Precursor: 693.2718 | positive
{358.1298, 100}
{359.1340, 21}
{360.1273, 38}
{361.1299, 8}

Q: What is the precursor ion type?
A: [2M+Na]+
Q: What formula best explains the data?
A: C17H22ClN3O2
Q: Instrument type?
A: Bruker timsTOF Pro 2
Q: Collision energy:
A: stepped 20/40/60 eV
Q: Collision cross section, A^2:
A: 268.2
